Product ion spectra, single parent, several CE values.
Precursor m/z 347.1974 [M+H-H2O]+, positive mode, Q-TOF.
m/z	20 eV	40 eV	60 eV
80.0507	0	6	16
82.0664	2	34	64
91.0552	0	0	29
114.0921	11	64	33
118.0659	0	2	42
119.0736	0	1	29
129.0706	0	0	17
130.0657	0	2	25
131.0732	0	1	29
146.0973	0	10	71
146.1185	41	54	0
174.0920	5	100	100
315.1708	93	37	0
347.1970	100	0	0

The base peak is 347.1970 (C19H27N2O4+) when the collision energy is low and 174.0920 (C11H12NO+) when it is high.
1. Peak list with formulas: 315.1708 C18H23N2O3+, 174.0920 C11H12NO+, 146.1185 C7H16NO2+, 146.0973 C10H12N+, 131.0732 C9H9N+, 130.0657 C9H8N+, 119.0736 C8H9N+, 118.0659 C8H8N+
2. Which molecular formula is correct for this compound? C19H28N2O5
3. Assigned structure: COc1cc(C(=O)N2CCN(C(=O)OC(C)(C)C)CC2)cc(OC)c1C
4. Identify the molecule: tert-butyl 4-(3,5-dimethoxy-4-methylbenzoyl)piperazine-1-carboxylate
